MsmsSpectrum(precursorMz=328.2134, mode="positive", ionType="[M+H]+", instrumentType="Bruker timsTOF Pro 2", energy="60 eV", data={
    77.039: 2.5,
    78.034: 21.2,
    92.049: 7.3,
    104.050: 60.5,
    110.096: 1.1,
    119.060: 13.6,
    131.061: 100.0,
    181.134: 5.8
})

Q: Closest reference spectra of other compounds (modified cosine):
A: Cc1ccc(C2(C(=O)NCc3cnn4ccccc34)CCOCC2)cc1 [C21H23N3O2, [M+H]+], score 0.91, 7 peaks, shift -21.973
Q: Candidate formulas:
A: C10H27ClFN9 (-0.2 ppm), C18H25N5O (+0.7 ppm), C15H26FN5O2 (-2.8 ppm); 19 CHNOPSFCl formulas within 10 ppm
Q: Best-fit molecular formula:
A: C18H25N5O
Q: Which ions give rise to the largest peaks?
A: 181.134 C10H17N2O+, 131.061 C8H7N2+, 119.060 C7H7N2+, 104.050 C7H6N+, 92.049 C6H6N+, 78.034 C5H4N+
Q: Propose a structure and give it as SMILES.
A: CN1CCCC2(CCN(C(=O)NCc3cnn4ccccc34)C2)C1
